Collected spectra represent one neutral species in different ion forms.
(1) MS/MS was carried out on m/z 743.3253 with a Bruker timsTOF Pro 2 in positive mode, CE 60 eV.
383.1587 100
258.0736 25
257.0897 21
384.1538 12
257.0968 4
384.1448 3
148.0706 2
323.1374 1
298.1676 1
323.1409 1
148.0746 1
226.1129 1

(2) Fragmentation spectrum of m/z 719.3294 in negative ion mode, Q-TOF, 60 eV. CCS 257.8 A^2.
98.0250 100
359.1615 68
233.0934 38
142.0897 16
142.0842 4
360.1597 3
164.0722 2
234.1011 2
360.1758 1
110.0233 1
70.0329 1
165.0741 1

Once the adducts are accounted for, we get 360.1680 from 743.3253 as [2M+Na]+, 360.1683 from 719.3294 as [2M-H]-.
FORMULA: C19H24N2O5
FRAGMENTS: from the [2M+Na]+ precursor, 383.1587 C19H24N2NaO5+; 258.0736 C12H13NNaO4+; 257.0897 C12H14N2NaO3+
SMILES: COc1ccc(N2CC(C(=O)NC3(CC(=O)O)CCCC3)CC2=O)cc1
